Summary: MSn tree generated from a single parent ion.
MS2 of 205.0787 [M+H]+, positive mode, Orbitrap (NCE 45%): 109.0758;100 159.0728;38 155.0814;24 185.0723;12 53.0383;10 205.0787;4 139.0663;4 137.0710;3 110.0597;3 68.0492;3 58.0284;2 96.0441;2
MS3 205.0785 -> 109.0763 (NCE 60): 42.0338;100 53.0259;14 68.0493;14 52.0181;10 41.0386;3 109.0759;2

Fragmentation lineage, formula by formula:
C8H11F2N2O2+ -(C2H2F2O2)-> C6H9N2+
1. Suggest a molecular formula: C8H10F2N2O2
2. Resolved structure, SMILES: Cc1nn(C(F)F)c(C)c1CC(=O)O
